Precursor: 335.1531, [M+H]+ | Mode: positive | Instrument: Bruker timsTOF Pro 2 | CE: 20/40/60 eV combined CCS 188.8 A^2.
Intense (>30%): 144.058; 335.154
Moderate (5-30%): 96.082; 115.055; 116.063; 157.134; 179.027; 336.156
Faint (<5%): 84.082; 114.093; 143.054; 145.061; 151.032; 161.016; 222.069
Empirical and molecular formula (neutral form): C18H23ClN2O2
SMILES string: CN1CCC2OCCN(C(=O)C3CC3c3cccc(Cl)c3)C2C1
Compound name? 4-[2-(3-chlorophenyl)cyclopropanecarbonyl]-6-methyl-octahydro-2H-pyrido[4,3-b][1,4]oxazine
